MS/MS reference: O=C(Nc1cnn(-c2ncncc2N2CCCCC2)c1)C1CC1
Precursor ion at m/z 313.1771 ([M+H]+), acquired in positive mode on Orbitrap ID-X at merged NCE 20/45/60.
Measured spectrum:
mz,intensity
69.0333,17
106.0397,5
152.0817,4
153.0657,3
162.1024,5
175.0978,4
177.1135,3
179.1292,2
218.1402,5
245.1509,3
311.1618,9
313.1771,100
